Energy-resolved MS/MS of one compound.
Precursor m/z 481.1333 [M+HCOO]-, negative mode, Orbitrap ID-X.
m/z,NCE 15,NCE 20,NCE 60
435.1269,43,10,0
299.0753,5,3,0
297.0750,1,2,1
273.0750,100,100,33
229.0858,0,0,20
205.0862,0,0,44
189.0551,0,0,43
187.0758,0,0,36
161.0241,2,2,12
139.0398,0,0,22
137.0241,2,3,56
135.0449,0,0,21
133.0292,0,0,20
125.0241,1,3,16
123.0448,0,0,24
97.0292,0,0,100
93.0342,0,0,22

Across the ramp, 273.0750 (C15H13O5-) is the base peak at the low end and 97.0292 (C5H5O2-) at the high end.
Q: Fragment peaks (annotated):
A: 435.1269 C21H23O10-; 273.0750 C15H13O5-; 229.0858 C14H13O3-; 189.0551 C11H9O3-; 187.0758 C12H11O2-; 161.0241 C9H5O3-; 139.0398 C7H7O3-; 137.0241 C7H5O3-
Q: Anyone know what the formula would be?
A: C21H24O10
Q: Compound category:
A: Flavonoids / Flavonoid glycosides
Q: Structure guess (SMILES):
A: C(O)C1OC(Oc2cc(O)c3c(c2)OC(c2ccc(O)cc2)C(O)C3)C(O)C(O)C1O
Q: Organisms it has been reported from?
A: Wisteria floribunda
